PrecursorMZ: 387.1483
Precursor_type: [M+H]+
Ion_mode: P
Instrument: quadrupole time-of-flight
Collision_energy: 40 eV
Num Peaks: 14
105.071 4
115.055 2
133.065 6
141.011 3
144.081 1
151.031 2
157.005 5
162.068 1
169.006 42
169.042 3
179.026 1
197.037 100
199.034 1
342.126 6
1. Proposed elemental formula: C21H23ClN2O3
2. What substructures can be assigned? amide, aniline nitrogen, benzene ring, aryl chloride
3. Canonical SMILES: CC1CC(C(N)=O)c2ccccc2N1Cc1cc(Cl)c2c(c1)OCCCO2
